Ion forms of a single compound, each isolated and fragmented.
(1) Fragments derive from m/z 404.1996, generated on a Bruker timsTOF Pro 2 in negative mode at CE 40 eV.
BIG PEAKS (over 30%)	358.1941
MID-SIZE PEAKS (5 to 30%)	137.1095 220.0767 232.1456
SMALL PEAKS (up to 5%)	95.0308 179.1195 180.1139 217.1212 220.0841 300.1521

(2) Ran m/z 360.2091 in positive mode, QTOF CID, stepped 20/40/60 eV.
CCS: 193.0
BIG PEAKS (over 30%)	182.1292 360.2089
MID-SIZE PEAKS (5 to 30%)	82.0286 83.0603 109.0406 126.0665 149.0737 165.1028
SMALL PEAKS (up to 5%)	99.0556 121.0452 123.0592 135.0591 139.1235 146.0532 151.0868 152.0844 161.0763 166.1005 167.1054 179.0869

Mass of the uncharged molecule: 359.2014 from 404.1996 as [M+HCOO]-; 359.2018 from 360.2091 as [M+H]+.
- Composition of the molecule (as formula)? C20H26FN3O2
- What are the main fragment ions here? from the [M+HCOO]- precursor, 358.1941 C20H25FN3O2-; 232.1456 C13H18N3O-
- Structure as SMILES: Cn1cc(C(=O)NC2(c3cccc(F)c3)CCOCC2)c(C(C)(C)C)n1
